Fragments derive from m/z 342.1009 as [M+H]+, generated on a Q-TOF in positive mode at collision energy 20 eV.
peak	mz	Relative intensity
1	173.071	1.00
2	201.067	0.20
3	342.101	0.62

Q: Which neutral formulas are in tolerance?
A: C18H16ClN3O2 (+1.5 ppm), C9H20N5O5PS (+3.9 ppm), C12H16F4N3O2P (+5.9 ppm), C13H18F3NO4S (+8.1 ppm); 78 CHNOPSFCl formulas within 10 ppm
Q: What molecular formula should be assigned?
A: C18H16ClN3O2
Q: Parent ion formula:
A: C18H17ClN3O2+
Q: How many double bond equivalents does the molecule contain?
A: 12
Q: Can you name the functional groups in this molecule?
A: amide, benzene ring, aryl chloride
Q: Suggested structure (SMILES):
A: Cc1ccc(NC(=O)Cc2nn(C)c(=O)c3ccccc23)cc1Cl
